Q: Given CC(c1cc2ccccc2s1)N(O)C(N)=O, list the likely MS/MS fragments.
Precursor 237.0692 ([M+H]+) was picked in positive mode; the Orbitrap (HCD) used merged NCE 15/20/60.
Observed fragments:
big peaks (30-100%): 128.062, 161.042 [C10H9S+]
mid-size peaks (5-30%): 117.070
small peaks (0-5%): 60.044 [C2H6NO+], 115.054
